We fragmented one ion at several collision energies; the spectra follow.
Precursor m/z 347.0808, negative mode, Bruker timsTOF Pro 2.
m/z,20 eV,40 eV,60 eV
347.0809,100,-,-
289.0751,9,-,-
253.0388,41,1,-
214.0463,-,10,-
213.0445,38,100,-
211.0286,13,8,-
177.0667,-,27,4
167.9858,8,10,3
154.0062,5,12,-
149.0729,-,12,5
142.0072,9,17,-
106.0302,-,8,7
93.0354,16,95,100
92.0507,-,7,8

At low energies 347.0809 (C17H16ClN2O4-) dominates the spectrum; 93.0354 (C6H5O-) does so at high energies.
adduct: [M-H]-
formula: C17H17ClN2O4
smiles: C(Oc1ccccc1)C(=O)NC(C)C(=O)Nc1ccc(O)c(Cl)c1
name: N-(3-chloro-4-hydroxyphenyl)-2-(2-phenoxyacetamido)propanamide
